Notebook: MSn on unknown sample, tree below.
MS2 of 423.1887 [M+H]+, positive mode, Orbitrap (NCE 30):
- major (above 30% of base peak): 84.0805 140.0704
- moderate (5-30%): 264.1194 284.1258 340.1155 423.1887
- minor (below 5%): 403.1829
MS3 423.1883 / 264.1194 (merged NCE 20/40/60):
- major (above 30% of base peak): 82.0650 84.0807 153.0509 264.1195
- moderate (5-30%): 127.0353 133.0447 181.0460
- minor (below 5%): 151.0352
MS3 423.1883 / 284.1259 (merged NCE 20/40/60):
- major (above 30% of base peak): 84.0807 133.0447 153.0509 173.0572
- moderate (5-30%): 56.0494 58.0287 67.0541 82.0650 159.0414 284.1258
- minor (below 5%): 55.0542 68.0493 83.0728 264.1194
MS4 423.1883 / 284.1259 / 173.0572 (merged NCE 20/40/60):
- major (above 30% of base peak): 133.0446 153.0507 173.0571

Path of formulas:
C22H26F3N2O3+, minus C7H10FNO2 gives C15H16F2NO+
C22H26F3N2O3+, minus C7H9NO2 gives C15H17F3NO+, minus C6H9NO gives C9H8F3+
1. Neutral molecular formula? C22H25F3N2O3
2. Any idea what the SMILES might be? Cc1cc(OC2CCN(C(=O)CCc3ccc(C(F)(F)F)cc3)CC2)cc(=O)n1C
